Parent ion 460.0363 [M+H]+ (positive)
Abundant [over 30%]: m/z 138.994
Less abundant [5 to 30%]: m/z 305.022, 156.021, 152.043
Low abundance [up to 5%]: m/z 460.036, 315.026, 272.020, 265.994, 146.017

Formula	C18H11Cl2F4N5O
Fragments	156.021 C7H7ClNO+; 138.994 C7H4ClO+
Name	Parimifasor
Smiles	O=C(NC(=Nc1cc(C(F)(F)F)[nH]n1)Nc1cc(F)cc(Cl)c1)c1cccc(Cl)c1
Instrument	Orbitrap ID-X
Collision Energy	NCE 30%
